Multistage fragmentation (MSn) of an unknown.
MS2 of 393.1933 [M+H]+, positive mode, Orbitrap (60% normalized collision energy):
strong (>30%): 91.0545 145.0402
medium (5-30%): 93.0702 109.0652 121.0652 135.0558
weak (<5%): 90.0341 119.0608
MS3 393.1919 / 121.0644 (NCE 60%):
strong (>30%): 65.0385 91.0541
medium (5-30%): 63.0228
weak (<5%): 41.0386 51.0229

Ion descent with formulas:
C22H25N4O3+, minus C14H16N4O2 gives C8H9O+
Candidate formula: C22H24N4O3. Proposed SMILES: [nH]1ncc2cc(C(=O)N3CCCC(C(=O)NCc4ccccc4OC)C3)ccc12.
